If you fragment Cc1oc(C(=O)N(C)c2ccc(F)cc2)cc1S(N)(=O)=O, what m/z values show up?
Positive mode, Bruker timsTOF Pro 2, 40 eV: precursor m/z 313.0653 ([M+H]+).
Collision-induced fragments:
Peak;Product m/z;Height
1;79.019;7
2;97.046;3
3;111.025;3
4;123.009;43
5;124.057;77
6;152.051;17
7;170.976;52
8;188.002;100
